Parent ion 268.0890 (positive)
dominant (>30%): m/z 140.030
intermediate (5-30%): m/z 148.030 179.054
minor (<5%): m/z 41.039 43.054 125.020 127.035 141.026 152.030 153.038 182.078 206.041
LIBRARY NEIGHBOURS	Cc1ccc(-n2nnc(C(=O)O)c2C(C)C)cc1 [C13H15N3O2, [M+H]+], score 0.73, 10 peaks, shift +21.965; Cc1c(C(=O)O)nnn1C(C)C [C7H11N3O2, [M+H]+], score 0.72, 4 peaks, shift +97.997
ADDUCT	[M+H]+
CANDIDATE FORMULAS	C12H11F2N3O2 (-0.8 ppm), C17H14ClN (+0.9 ppm), C9H15ClF5N (+1.5 ppm), C9H18ClN3O2S (+3.4 ppm); 12 CHNOPSFCl formulas within 5 ppm
FORMULA	C12H11F2N3O2
FRAGMENTS	43.054 C3H7+; 41.039 C3H5+
SMILES	CC(C)c1c(C(=O)O)nnn1-c1ccc(F)cc1F
INSTRUMENT	Orbitrap ID-X
COLLISION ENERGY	NCE 60%
